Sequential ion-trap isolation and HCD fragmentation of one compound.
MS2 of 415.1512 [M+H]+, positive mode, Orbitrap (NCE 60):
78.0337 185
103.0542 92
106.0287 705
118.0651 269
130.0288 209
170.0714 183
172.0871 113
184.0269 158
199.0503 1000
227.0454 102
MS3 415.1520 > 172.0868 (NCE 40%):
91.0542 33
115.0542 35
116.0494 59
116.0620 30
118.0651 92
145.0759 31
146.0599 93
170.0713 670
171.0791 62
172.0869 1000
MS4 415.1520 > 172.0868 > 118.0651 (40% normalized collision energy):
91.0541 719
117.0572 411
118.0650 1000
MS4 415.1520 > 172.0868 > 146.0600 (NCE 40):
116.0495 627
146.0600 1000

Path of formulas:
C22H19N6O3+ -(C12H9N3O3)-> C10H10N3+ -(C2H2N2)-> C8H8N+
formula	C22H18N6O3
smiles	Cc1noc2nc(-c3ccco3)cc(C(=O)NCc3ccccc3Cn3cncn3)c12
